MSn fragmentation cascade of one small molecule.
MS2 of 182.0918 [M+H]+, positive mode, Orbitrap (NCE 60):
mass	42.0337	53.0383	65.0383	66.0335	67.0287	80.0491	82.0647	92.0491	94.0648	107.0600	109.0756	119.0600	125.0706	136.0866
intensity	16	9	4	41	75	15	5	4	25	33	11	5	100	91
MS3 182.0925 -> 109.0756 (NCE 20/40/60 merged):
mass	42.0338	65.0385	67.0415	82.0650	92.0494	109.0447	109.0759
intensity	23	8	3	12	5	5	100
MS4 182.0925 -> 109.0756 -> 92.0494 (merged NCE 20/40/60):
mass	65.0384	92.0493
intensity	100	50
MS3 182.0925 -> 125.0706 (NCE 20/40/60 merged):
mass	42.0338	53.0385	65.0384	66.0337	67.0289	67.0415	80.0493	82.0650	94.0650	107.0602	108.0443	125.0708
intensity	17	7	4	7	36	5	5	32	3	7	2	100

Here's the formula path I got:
C8H12N3O2+ -(C2H3NO2)-> C6H9N2+ -(H3N)-> C6H6N+
C8H12N3O2+ -(C2H3NO)-> C6H9N2O+
What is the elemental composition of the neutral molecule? C8H11N3O2
Canonical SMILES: Cc1cc(C)nc(NCC(=O)O)n1
